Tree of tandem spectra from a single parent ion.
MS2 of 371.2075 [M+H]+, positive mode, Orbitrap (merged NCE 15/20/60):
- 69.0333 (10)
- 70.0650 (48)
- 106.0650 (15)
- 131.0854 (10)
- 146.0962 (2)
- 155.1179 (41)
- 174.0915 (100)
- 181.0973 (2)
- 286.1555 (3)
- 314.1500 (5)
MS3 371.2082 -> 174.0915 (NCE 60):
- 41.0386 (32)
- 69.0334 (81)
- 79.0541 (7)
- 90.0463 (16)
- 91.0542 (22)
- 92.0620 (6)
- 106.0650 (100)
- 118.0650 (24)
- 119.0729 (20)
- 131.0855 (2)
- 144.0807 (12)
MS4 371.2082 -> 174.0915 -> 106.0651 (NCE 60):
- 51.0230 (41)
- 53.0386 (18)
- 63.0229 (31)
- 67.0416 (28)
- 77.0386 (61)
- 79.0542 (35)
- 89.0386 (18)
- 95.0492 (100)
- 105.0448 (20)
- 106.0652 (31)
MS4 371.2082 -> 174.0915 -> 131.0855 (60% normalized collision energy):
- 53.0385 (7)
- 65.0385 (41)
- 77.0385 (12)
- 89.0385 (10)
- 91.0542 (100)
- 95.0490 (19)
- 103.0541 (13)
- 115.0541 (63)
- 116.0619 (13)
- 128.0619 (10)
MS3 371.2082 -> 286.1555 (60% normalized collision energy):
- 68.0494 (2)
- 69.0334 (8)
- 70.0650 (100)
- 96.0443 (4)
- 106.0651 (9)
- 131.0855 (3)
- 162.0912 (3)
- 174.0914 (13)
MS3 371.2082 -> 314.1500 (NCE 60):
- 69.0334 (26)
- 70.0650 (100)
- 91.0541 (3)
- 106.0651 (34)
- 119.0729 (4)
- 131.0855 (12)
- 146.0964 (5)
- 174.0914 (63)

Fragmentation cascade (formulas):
C20H27N4O3+ -(C9H15N3O2)-> C11H12NO+ -(C4H4O)-> C7H8N+
C20H27N4O3+ -(C9H15N3O2)-> C11H12NO+ -(CHNO)-> C10H11+
C20H27N4O3+ -(C4H7NO)-> C16H20N3O2+
C20H27N4O3+ -(C3H7N)-> C17H20N3O3+
Formula	C20H26N4O3
Smiles	O=C(NC1CC1)C1CCCN1C(=O)NCc1ccc(N2CCCC2=O)cc1
